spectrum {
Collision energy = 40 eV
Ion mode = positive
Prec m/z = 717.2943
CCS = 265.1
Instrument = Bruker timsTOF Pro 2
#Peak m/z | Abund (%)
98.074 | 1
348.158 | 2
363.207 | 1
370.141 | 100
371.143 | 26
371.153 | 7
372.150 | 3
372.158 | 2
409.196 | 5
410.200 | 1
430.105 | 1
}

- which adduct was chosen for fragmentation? [2M+Na]+
- What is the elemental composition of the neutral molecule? C22H21NO3
- Interpreted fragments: 370.141 C22H21NNaO3+
- What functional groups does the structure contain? ester, amide, methoxy, benzene ring
- Name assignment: methyl 4-{[N-methyl-2-(naphthalen-2-yl)acetamido]methyl}benzoate
- Suggested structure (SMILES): COC(=O)c1ccc(CN(C)C(=O)Cc2ccc3ccccc3c2)cc1
